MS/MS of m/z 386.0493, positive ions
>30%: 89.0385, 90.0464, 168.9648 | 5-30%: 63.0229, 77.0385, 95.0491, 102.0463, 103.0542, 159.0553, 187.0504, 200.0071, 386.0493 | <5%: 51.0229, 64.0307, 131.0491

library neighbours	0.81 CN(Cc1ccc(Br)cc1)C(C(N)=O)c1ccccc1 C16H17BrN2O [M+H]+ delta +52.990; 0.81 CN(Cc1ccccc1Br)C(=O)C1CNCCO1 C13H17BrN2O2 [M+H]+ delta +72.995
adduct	[M+H]+
formula	C18H16BrN3O2
fragments	200.0071 C8H11BrN+, 187.0504 C10H7N2O2+, 168.9648 C7H6Br+, 159.0553 C9H7N2O+, 103.0542 C8H7+, 90.0464 C7H6+, 89.0385 C7H5+, 77.0385 C6H5+
rdbe	12
smiles	n1[nH]c(=O)c2ccccc2c1CC(=O)N(C)Cc1ccccc1Br
instrument	Orbitrap ID-X, MSn scans merged into one pseudo-MS2
collision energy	stepped or merged NCE 20/30/40/60
